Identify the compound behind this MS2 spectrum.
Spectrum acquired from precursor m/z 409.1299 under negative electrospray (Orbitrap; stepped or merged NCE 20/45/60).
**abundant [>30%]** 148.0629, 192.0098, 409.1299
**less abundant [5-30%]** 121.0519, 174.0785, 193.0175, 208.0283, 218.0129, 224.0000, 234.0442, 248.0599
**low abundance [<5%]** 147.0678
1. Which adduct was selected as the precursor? [M-H]-
2. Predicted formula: C19H19ClN8O
3. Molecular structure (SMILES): Clc1ccc2nc(CN3CCN(c4cncc5nc(C)nn45)CC3)[nH]c(=O)c2c1
